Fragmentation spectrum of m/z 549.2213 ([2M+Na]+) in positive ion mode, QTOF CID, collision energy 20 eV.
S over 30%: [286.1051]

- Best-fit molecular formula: C14H17NO4
- Assign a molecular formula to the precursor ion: C28H34N2NaO8+
- Fragment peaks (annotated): 286.1051 C14H17NNaO4+
